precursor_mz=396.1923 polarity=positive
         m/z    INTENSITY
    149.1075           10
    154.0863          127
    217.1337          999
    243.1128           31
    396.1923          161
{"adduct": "[M+H]+", "candidate_formulas": "C16H30ClF4NO3 (0.0 ppm), C14H27ClFN7O3 (+0.6 ppm), C22H25N3O4 (+1.3 ppm), C19H26FN3O5 (-1.6 ppm); 41 CHNOPSFCl formulas within 5 ppm", "formula": "C22H25N3O4", "smiles": "COc1cc(NC(=O)Nc2ccc3c(c2)CCCN3C(=O)C2CC2)cc(OC)c1", "instrument": "Orbitrap ID-X", "collision_energy": "20% (normalized)"}
